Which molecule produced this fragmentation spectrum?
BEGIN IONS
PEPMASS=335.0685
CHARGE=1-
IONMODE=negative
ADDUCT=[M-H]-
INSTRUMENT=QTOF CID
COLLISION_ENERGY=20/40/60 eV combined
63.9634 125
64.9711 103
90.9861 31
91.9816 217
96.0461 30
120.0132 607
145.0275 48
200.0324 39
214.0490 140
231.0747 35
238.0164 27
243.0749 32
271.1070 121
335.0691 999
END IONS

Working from [M-H]-: M = 335.0685 + 1.0073 = 336.0758 Da.
Taking C13H15F3N2O3S from the 106 candidates at 10 ppm (+0.7 ppm error, RDBE 6).
Given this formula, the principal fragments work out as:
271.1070 C13H14F3N2O-, loss of sulfur dioxide (O2S)
214.0490 C10H7F3NO-, loss of C3H7NO2S
120.0132 C3H6NO2S-, loss of C10H8F3NO
91.9816 CH2NO2S-, loss of C12H12F3NO
63.9634 O2S-, loss of C13H14F3N2O
Fragments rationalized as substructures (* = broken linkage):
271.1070 *CCCN(*)CC(=O)NCc1ccc(C(F)(F)F)cc1
214.0490 *CC(=O)NCc1ccc(C(F)(F)F)cc1
120.0132 *N1CCCS1(=O)=O
Structure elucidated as O=C(CN1CCCS1(=O)=O)NCc1ccc(C(F)(F)F)cc1; its formula is C13H15F3N2O3S.
